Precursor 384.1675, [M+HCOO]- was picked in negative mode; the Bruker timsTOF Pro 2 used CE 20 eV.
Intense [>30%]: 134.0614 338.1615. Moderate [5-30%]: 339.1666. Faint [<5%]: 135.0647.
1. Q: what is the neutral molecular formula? C18H21N5O2
2. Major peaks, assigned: 338.1615 C18H20N5O2-, 134.0614 C8H8NO-
3. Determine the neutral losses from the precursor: CH2O2 (formic acid from the adduct) to 338.1615
4. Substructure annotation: amide; benzene ring
5. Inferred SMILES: NC(=O)c1ccc(CC(=O)NCc2nnc(C3CC3)n2C2CC2)cc1
6. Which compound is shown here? 4-({[(4,5-dicyclopropyl-4H-1,2,4-triazol-3-yl)methyl]carbamoyl}methyl)benzamide
